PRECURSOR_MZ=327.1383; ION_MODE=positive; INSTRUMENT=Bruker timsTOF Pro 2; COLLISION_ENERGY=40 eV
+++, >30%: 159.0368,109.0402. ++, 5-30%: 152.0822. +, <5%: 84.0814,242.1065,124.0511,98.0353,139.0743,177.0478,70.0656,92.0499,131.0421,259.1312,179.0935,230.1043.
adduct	[M+H]+
formula	C13H16F2N6O2
groups	amide; piperidine; pyrazole
smiles	Cc1cc(C(=O)N2CCCCC2c2nc(=O)[nH][nH]2)nn1C(F)F
